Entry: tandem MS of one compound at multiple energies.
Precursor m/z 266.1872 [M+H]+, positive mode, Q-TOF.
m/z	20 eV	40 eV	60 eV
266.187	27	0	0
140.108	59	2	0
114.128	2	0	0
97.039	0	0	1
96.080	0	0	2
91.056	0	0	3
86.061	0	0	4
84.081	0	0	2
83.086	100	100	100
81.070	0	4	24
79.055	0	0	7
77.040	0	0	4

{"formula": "C14H23N3O2", "smiles": "CCc1onc(C)c1NC(=O)N(C)CC1CCCC1", "name": "1-(cyclopentylmethyl)-3-(5-ethyl-3-methyl-1,2-oxazol-4-yl)-1-methylurea"}
